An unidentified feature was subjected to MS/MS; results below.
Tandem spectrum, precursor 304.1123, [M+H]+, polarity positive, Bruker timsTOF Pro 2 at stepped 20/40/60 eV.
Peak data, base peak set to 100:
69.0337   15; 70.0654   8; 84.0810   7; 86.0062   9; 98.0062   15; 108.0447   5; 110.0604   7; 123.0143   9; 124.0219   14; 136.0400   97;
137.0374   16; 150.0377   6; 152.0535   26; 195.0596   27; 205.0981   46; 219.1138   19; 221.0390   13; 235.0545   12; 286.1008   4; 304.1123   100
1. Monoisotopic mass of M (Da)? 303.1041
2. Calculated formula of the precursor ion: C15H18N3O2S+
3. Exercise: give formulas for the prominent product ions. 219.1138 C12H15N2O2+, 205.0981 C11H13N2O2+, 195.0596 C9H11N2OS+, 152.0535 C8H10NS+, 136.0400 C7H6NO2+
4. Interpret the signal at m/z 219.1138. C12H15N2O2+
5. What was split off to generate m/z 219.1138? C3H3NS
6. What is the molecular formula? C15H17N3O2S
7. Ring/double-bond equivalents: 9
8. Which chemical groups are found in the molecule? amide, piperidine, thiazole
9. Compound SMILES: C1CCN(C(=O)c2cc(C3CC3)on2)C(c2nccs2)C1
